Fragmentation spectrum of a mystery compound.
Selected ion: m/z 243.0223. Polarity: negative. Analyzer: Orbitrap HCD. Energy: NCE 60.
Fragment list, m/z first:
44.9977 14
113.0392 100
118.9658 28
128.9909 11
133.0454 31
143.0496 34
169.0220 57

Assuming [M-H]-, what neutral mass results? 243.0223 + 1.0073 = 244.0296 Da.
formula_candidates=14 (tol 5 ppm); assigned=C11H10ClFO3; error=-2.8 ppm; rdbe=6
Taking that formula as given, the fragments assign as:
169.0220 C9H7ClF-, loss of C2H2O3
143.0496 C10H7O-, loss of CH2ClFO2
133.0454 C9H6F-, loss of C2H3ClO3
128.9909 C6H3ClF-, loss of C5H6O3
44.9977 CHO2-, loss of C10H8ClFO
So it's O=C(O)C1CCOC1c1ccc(Cl)c(F)c1, which fits C11H10ClFO3.
